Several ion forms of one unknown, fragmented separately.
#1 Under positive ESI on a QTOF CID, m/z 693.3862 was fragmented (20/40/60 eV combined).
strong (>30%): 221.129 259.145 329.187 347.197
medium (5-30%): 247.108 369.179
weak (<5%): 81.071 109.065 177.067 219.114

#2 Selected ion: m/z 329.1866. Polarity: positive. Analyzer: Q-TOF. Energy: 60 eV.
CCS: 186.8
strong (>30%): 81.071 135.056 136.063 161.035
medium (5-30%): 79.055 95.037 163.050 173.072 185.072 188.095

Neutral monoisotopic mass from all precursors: 346.1895 from 693.3862 as [2M+H]+; 346.1899 from 329.1866 as [M+H-H2O]+.
{"formula": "C19H26N2O4", "fragments": "from the [2M+H]+ precursor, 347.197 C19H27N2O4+, 329.187 C19H25N2O3+, 259.145 C15H19N2O2+, 247.108 C13H15N2O3+, 221.129 C12H17N2O2+", "smiles": "CN1C(=O)C(C)(C)COc2ccc(NC(=O)CC3(O)CCCC3)cc21", "name": "2-(1-hydroxycyclopentyl)-N-(3,3,5-trimethyl-4-oxo-2,3,4,5-tetrahydro-1,5-benzoxazepin-7-yl)acetamide"}
